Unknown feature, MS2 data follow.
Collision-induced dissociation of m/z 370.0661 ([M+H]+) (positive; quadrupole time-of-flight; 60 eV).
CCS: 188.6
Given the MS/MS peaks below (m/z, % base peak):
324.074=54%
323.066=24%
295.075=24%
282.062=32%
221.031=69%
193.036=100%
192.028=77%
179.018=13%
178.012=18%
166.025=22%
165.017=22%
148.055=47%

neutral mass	369.0583
precursor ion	C18H13FN3O3S+
fragments	193.036 C10H8FNS+, 192.028 C10H7FNS+, 148.055 C9H7FN+
formula	C18H12FN3O3S
rdbe	14
groups	lactam, nitro, benzene ring, thiazole, aryl fluoride
smiles	O=C1CCc2cc(-c3csc(-c4ccc([N+](=O)[O-])cc4)n3)c(F)cc2N1
name	7-fluoro-6-[2-(4-nitrophenyl)-1,3-thiazol-4-yl]-1,2,3,4-tetrahydroquinolin-2-one
